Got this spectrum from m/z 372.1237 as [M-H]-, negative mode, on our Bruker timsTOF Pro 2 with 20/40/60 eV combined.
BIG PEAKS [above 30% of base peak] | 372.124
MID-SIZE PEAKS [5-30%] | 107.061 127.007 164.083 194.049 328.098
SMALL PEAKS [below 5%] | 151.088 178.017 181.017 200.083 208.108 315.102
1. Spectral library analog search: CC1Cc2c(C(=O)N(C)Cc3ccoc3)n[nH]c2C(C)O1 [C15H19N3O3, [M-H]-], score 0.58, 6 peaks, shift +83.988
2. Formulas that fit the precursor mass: C18H20ClN5O2 (+1.1 ppm), C15H24Cl2F3N3 (+2.8 ppm), C15H23F4NO3S (-6.7 ppm); 92 CHNOPSFCl formulas within 10 ppm
3. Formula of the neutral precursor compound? C18H20ClN5O2
4. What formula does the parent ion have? C18H19ClN5O2-
5. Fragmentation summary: 328.098 C16H15ClN5O-, 208.108 C10H14N3O2-, 194.049 C9H9ClN3-, 178.017 C8H5ClN3-, 164.083 C8H10N3O-, 151.088 C8H11N2O-, 107.061 C6H7N2-
6. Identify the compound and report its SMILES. O=C(c1n[nH]c2c1CC(C)OC2C)N(C)Cc1cnc2ccc(Cl)cn12
